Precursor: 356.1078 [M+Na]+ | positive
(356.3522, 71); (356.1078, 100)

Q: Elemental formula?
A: C15H18F3NO4
Q: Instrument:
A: Orbitrap ID-X
Q: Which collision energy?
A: NCE 20%
